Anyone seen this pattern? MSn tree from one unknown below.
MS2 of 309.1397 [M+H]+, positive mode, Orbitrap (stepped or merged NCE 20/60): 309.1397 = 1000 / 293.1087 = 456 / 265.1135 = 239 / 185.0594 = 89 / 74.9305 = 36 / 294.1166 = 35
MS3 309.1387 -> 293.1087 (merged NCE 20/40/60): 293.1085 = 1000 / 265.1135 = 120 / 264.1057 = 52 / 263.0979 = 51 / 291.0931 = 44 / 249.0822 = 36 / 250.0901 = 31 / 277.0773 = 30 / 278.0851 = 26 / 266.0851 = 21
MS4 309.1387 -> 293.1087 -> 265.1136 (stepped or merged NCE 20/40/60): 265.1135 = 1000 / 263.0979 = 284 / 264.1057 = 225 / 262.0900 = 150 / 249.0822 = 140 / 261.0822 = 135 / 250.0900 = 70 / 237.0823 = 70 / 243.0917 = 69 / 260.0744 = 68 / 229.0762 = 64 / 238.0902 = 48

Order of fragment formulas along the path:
C19H18FN2O+ -(CH4)-> C18H14FN2O+ -(CO)-> C17H14FN2+
Q: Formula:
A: C19H17FN2O
Q: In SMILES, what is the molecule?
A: COc1cccc(N2CCc3c(C)nc4c(F)cccc4c32)c1
